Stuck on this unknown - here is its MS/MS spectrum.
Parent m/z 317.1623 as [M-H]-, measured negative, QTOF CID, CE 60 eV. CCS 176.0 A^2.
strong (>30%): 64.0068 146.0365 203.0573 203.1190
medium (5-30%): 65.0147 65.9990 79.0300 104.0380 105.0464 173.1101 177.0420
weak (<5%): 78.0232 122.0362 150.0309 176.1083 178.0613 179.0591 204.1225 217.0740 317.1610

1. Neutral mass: 318.1692
2. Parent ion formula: C16H21N4O3-
3. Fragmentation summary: 203.0573 C9H7N4O2-, 179.0591 C7H7N4O2-, 178.0613 C8H8N3O2-, 177.0420 C7H5N4O2-, 150.0309 C6H4N3O2-, 146.0365 C7H4N3O-, 105.0464 C6H5N2-, 104.0380 C6H4N2-
4. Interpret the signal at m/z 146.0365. C7H4N3O-
5. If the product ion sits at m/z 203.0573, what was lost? C7H14O
6. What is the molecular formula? C16H22N4O3
7. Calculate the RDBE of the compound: 8
8. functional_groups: aniline nitrogen; nitrile; pyrimidine
9. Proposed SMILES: Cn1c(NC2CCCC23CCOCC3)c(C#N)c(=O)n(C)c1=O
